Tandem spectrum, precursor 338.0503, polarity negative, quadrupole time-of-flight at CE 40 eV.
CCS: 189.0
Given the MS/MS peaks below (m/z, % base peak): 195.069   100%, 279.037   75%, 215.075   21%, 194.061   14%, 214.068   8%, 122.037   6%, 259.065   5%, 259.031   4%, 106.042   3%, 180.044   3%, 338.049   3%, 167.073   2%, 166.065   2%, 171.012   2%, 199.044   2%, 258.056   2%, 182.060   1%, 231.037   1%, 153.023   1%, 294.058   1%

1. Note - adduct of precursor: [M-H]-
2. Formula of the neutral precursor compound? C15H14FNO5S
3. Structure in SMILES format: COc1ccc(S(=O)(=O)Nc2ccc(C(=O)O)cc2F)cc1C
